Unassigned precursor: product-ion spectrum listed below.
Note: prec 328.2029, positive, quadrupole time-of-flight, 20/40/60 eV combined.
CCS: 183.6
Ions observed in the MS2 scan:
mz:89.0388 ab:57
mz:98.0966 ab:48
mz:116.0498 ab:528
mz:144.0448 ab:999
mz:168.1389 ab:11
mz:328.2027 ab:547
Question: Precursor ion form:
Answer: [M+H]+
Question: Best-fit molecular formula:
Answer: C19H25N3O2
Question: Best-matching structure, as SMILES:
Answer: C1CC(CN2CCC(NC(=O)c3ccc4[nH]ccc4c3)CC2)CO1
